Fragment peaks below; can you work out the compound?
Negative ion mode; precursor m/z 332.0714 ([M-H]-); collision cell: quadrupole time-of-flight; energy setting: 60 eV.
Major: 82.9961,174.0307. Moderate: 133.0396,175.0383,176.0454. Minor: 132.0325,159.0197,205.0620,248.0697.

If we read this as [M-H]-, the neutral should be 332.0714 + 1.0073 = 333.0787 Da.
Taking C15H15N3O4S from the 75 candidates at 10 ppm (+1.0 ppm error, RDBE 10).
MS2 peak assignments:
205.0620 C10H9N2O3-, loss of C5H5NOS
176.0454 C8H6N3O2-, loss of C7H8O2S
174.0307 C8H4N3O2-, loss of C7H10O2S
159.0197 C8H3N2O2-, loss of C7H11NO2S
82.9961 C4H3S-, loss of C11H11N3O4
Compound: CCOC(=O)C1=C(C)Nc2[nH]c(=O)[nH]c(=O)c2C1c1cccs1; Formula: C15H15N3O4S
